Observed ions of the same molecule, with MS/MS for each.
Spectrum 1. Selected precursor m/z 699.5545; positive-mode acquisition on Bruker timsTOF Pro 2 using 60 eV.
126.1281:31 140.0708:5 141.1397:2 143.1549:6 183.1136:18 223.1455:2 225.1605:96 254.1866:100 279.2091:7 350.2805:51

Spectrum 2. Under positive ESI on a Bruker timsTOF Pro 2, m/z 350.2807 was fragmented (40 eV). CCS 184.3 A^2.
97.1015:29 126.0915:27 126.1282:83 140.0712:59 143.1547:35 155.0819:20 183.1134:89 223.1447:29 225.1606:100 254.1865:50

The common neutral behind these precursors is 349.2736 from 699.5545 as [2M+H]+; 349.2734 from 350.2807 as [M+H]+.
formula	C20H35N3O2
fragments	from the [2M+H]+ precursor, 350.2805 C20H36N3O2+, 254.1866 C13H24N3O2+, 225.1605 C12H21N2O2+, 183.1136 C9H15N2O2+, 126.1281 C8H16N+
smiles	CCC1CN(C)CCCN1C(=O)C1CC(=O)N(C2CCCCCC2)C1
